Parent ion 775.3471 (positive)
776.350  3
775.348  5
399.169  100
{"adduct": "[2M+Na]+", "formula": "C23H24N2O3", "fragments": "399.169 C23H24N2NaO3+", "instrument": "Bruker timsTOF Pro 2", "collision_energy": "20/40/60 eV combined", "ccs": "277.7"}
